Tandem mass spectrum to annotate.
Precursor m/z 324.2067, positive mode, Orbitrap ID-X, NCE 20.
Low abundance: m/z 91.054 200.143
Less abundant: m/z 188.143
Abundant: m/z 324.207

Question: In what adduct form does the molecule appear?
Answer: [M+H]+
Question: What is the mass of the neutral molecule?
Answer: 323.1998
Question: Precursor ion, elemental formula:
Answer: C20H26N3O+
Question: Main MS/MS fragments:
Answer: 188.143 C13H18N+
Question: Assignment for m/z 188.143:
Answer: C13H18N+
Question: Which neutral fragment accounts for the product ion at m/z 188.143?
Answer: C7H8N2O
Question: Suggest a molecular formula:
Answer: C20H25N3O
Question: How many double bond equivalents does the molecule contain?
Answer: 10
Question: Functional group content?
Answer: tertiary amine, benzene ring, piperidine
Question: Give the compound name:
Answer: 2-[(1-benzylpiperidin-4-yl)methyl]-6-cyclopropyl-2,3-dihydropyridazin-3-one
Question: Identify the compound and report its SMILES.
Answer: O=c1ccc(C2CC2)nn1CC1CCN(Cc2ccccc2)CC1
